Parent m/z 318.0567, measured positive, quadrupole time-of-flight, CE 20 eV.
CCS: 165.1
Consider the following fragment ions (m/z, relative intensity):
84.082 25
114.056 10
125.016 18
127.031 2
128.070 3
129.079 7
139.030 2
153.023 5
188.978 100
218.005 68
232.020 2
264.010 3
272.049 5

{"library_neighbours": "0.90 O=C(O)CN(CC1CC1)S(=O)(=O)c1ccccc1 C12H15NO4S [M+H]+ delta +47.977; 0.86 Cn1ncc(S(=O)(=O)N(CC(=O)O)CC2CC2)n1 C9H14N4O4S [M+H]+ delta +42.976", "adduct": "[M+H]+", "candidate_formulas": "C13H16ClNO4S (+1.8 ppm), C7H11F3N5O4P (-2.1 ppm), C11H12FN3O5S (+4.0 ppm), C10H11F4NO6 (-8.9 ppm); 73 CHNOPSFCl formulas within 10 ppm", "formula": "C13H16ClNO4S", "fragments": "218.005 C8H9ClNO2S+, 188.978 C7H6ClO2S+, 84.082 C5H10N+", "diagnostic_ions": "125.016 = chlorobenzyl", "smiles": "Cc1cc(Cl)ccc1S(=O)(=O)N(CC(=O)O)CC1CC1"}
